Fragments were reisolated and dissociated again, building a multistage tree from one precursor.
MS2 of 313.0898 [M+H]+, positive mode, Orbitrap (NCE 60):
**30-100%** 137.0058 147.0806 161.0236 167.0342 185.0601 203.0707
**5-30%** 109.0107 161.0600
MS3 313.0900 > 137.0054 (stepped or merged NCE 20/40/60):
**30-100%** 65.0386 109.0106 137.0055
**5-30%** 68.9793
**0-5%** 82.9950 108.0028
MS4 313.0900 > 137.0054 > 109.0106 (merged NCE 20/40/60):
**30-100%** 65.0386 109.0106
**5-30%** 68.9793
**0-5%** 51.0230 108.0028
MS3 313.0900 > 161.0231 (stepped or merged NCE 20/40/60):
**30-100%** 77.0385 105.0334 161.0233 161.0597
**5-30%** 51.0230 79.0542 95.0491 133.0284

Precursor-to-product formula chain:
C18H17O3S+ -(C11H12O2)-> C7H5OS+ -(CO)-> C6H5S+
C18H17O3S+ -(C9H12S)-> C9H5O3+
{"formula": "C18H16O3S", "smiles": "CC1(C)C=Cc2c(ccc(C(=O)C=Cc3cccs3)c2O)O1", "name": "SYP-5"}
